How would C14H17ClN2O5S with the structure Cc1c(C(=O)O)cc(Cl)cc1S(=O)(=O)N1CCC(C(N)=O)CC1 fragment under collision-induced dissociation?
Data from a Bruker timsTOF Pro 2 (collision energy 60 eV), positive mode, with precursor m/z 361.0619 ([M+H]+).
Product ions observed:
77.0389 437 C6H5+
78.0471 59 C6H6+
82.0653 83 C5H8N+
105.0341 82 C7H5O+
113.0158 999 C6H6Cl+
133.0276 87 C8H5O2+
141.0113 242
169.0056 104 C8H6ClO2+
